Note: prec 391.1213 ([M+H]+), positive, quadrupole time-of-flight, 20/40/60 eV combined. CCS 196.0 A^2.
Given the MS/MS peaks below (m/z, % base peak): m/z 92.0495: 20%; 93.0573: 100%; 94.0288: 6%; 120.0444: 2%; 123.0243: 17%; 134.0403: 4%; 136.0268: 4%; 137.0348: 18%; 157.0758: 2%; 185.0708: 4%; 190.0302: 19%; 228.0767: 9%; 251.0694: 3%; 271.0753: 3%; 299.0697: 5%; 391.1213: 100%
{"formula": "C21H15FN4O3", "smiles": "O=C(Nc1ncccc1OCc1ccncc1)c1cc(-c2ccccc2F)on1", "name": "5-(2-fluorophenyl)-N-{3-[(pyridin-4-yl)methoxy]pyridin-2-yl}-1,2-oxazole-3-carboxamide"}
